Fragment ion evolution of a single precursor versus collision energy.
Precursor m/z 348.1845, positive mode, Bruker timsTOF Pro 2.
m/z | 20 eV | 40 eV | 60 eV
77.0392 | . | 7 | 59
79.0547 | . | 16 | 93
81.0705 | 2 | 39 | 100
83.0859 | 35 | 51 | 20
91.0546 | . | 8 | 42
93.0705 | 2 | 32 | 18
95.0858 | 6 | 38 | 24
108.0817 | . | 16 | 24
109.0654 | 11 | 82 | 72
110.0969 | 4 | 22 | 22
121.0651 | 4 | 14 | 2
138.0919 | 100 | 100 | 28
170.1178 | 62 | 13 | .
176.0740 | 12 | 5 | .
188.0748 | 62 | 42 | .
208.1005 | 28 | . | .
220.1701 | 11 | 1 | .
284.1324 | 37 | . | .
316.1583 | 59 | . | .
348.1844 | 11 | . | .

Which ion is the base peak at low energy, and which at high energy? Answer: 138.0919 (C8H12NO+) and 81.0705 (C6H9+), respectively.
- Which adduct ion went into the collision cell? [M+H]+
- What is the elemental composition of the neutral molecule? C16H29NO5S
- Resolved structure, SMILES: COC(=O)C1CC12CCN(S(=O)(=O)CC(CC(C)C)OC)CC2
